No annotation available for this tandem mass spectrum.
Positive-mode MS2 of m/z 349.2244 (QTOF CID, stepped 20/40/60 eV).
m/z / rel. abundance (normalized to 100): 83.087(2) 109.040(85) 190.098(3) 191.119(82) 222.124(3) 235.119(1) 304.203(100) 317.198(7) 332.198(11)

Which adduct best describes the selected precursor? [M+H]+. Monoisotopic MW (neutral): 348.2161. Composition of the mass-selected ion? C18H29N4O3+. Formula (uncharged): C18H28N4O3. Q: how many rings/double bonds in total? 7. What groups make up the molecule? amide; methoxy; pyrrolidine; pyrazole. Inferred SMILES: COCC1(C(N)=O)CCCN1C(=O)c1cc(C)n(C2CCCCC2)n1.
